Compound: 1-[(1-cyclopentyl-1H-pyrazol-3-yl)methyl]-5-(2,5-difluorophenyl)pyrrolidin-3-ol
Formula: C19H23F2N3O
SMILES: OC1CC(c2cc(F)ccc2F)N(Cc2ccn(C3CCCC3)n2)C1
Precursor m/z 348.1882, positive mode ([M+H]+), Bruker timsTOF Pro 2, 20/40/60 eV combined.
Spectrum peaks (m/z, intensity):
strong (>30%): 81.0453 149.1077 348.1892
weak (<5%): 83.0614 119.0608
